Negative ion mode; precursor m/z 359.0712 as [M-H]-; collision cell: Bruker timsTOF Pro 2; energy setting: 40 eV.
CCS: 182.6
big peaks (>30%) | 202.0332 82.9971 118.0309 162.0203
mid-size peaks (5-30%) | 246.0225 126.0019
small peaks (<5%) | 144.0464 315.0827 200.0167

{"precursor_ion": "C17H15N2O5S-", "formula": "C17H16N2O5S", "rdbe": "11", "groups": "carboxylic acid, amide, benzene ring, morpholine, thiophene", "smiles": "c1csc(C(=O)Nc2cccc(C(=O)N3CCOCC3C(=O)O)c2)c1", "name": "4-[3-(thiophene-2-amido)benzoyl]morpholine-3-carboxylic acid"}
